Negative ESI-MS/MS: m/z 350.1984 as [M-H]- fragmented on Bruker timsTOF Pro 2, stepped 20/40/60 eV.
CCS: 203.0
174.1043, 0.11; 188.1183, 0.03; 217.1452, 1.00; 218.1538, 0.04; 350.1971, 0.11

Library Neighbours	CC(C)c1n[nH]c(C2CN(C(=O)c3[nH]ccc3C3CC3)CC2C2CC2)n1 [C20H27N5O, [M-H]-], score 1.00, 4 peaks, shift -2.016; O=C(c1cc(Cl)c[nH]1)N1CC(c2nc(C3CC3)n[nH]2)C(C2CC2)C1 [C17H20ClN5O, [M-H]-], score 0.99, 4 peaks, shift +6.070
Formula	C20H25N5O
Fragments	217.1452 C12H17N4-, 174.1043 C10H12N3-
Smiles	Cc1cnccc1CC(=O)N1CC(c2nc(C3CC3)n[nH]2)C(C2CC2)C1
